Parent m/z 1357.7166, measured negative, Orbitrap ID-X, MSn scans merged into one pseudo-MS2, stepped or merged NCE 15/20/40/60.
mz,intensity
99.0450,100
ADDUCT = [M+HCOO]-
FORMULA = C67H108O25
FRAGMENTS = 99.0450 C5H7O2-
CLASS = Steroidal glycosides
SMILES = CC=C(C)C(=O)OC1CC2C(CC=C3CC(OC4CC(OC)C(OC5CC(OC)C(OC6CC(OC)C(OC7CC(OC)C(OC8CC(OC)C(OC9OC(CO)C(O)C(O)C9O)C(C)O8)C(C)O7)C(C)O6)C(C)O5)C(C)O4)CCC32C)C2(O)CCC(C(C)=O)C12C
